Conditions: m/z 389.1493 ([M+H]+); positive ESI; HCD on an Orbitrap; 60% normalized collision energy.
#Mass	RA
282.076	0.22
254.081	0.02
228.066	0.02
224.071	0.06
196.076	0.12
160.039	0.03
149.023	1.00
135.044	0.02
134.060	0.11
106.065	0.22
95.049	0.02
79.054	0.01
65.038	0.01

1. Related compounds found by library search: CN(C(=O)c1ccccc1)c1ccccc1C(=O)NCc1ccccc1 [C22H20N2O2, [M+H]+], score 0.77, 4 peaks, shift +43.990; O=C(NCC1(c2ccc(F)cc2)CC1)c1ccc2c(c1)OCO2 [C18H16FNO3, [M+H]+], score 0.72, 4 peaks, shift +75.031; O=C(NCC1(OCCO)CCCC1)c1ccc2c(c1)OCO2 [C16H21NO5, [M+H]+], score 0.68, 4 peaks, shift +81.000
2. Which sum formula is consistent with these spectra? C23H20N2O4
3. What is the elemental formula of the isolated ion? C23H21N2O4+
4. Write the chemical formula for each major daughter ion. 282.076 C16H12NO4+, 224.071 C14H10NO2+, 196.076 C13H10NO+, 149.023 C8H5O3+, 134.060 C8H8NO+, 106.065 C7H8N+
5. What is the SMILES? Cc1ccc(C(=O)N(C)c2ccccc2)cc1NC(=O)c1ccc2c(c1)OCO2
